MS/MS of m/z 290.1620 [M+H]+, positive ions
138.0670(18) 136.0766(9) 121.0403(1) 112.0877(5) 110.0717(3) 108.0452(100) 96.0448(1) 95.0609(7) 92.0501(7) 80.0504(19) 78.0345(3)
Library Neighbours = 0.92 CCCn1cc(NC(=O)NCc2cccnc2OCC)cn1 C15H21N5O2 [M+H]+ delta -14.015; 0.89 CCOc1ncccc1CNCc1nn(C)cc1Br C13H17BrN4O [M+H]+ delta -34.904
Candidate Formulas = C11H20FN5O3 (-1.0 ppm), C14H19N5O2 (+2.9 ppm), C13H24ClN3O2 (-3.4 ppm), C14H27NOS2 (+4.6 ppm), C11H23ClF3N3 (+5.1 ppm); 13 CHNOPSFCl formulas within 10 ppm
Formula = C14H19N5O2
Fragments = 138.0670 C6H8N3O+, 136.0766 C8H10NO+, 108.0452 C6H6NO+, 95.0609 C5H7N2+, 80.0504 C5H6N+
Groups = urea; pyridine; pyrazole
Smiles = CCOc1ncccc1CNC(=O)Nc1c(C)n[nH]c1C
Instrument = Bruker timsTOF Pro 2
Collision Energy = 40 eV
Ccs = 171.1
